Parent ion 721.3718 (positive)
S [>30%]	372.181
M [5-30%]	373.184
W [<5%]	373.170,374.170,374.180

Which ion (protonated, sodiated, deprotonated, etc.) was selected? [2M+Na]+
Empirical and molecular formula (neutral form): C17H24FN5O2
What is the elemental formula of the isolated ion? C34H48F2N10NaO4+
Which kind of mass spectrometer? Bruker timsTOF Pro 2
Which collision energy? 20 eV
CCS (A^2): 269.4
